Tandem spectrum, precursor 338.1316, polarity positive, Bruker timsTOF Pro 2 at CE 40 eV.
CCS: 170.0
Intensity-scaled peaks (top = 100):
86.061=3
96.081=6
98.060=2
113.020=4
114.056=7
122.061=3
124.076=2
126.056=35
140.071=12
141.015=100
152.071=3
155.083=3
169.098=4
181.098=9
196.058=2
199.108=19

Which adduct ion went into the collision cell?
[M+H]+
What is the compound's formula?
C16H17F2N3O3
Substructure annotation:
amide; lactam; benzene ring; aryl fluoride
Structure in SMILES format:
C1(C(=O)NC)CC(=O)N(C2CN(C(=O)c3ccc(F)cc3F)C2)C1
